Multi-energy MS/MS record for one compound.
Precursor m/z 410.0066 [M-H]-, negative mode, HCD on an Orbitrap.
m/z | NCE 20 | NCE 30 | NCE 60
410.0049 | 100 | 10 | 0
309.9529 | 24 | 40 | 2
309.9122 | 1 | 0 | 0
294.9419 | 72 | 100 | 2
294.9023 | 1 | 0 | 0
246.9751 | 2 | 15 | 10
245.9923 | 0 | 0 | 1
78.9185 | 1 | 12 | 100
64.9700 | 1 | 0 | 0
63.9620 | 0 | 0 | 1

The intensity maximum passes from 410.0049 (C17H17BrNO4S-) at low energy to 78.9185 (Br-) at high energy.
fragments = 309.9529 C12H9BrNO2S-; 294.9419 C12H8BrO2S-; 78.9185 Br-
formula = C17H18BrNO4S
smiles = CC(C)C(NS(=O)(=O)c1ccc(-c2ccc(Br)cc2)cc1)C(=O)O
